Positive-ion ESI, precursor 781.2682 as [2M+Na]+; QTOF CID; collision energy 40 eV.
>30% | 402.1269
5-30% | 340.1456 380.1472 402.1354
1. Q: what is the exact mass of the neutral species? 379.1388
2. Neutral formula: C18H25N3O2S2
3. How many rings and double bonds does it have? 8
4. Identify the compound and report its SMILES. CN1CCCc2ccc(S(=O)(=O)NCc3nc(C(C)(C)C)cs3)cc21
